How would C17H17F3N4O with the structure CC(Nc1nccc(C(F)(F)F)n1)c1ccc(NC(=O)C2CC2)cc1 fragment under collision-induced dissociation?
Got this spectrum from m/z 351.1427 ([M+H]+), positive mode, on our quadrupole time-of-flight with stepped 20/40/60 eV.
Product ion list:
69.034:2;103.054:4;120.081:100;162.092:5;164.044:2;170.052:2;188.108:54;190.059:32
CCS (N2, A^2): 181.5
